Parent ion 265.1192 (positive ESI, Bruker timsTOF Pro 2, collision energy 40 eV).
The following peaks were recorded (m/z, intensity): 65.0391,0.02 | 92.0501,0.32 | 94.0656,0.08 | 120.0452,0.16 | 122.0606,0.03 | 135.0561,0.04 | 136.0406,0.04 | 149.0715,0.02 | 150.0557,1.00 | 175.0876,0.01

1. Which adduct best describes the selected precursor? [M+H]+
2. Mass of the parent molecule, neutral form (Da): 264.1110
3. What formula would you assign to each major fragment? 150.0557 C8H8NO2+; 136.0406 C7H6NO2+; 120.0452 C7H6NO+; 94.0656 C6H8N+; 92.0501 C6H6N+
4. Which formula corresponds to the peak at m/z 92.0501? C6H6N+
5. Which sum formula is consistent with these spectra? C13H16N2O4
6. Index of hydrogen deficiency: 7
7. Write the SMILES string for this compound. COc1nc(C)ccc1C(=O)NC1CC(C(=O)O)C1
8. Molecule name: (1s,3s)-3-(2-methoxy-6-methylpyridine-3-amido)cyclobutane-1-carboxylic acid
